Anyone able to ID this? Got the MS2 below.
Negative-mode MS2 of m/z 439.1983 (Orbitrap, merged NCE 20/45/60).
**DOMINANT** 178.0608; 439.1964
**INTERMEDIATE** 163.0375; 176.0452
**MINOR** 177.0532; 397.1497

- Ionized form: [M-H]-
- Give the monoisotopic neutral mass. 440.2060
- Write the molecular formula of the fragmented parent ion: C23H27N4O5-
- Elemental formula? C23H28N4O5
- how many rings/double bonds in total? 12
- Which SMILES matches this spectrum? CCCCOC(=O)c1ccc(NC(=O)c2cc3c(=O)n(C)c(=O)n(C)c3n2CCC)cc1
